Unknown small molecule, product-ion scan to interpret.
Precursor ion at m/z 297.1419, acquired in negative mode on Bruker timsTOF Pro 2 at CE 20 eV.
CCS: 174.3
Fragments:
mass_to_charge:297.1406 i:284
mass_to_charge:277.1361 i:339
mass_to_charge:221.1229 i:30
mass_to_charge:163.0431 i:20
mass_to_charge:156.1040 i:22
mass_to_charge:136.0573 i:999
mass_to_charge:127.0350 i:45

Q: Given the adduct [M-H]-, what is the neutral mass? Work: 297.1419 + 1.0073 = 298.1492 Da.
27 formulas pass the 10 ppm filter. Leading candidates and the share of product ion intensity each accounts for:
C15H20F2N2O2 -0.4 ppm, 99%
C18H19FN2O +3.5 ppm, 95%
C15H23FN2OS -7.8 ppm, 97%
C11H16F2N8 +8.6 ppm, 99%
Both C15H20F2N2O2 and C11H16F2N8 annotate the same product ions, yet the formula is C15H20F2N2O2 (-0.4 ppm, RDBE 6).
Main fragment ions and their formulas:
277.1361 C15H18FN2O2-, loss of hydrogen fluoride (FH)
136.0573 C8H7FN-, loss of C7H12FNO2
127.0350 C7H5F2-, loss of C8H14N2O2
Each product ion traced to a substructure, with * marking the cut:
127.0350 *c1ccc(C(F)F)cc1
These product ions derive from CC1(C)OCCC1NC(=O)NCc1ccc(C(F)F)cc1, molecular formula C15H20F2N2O2.
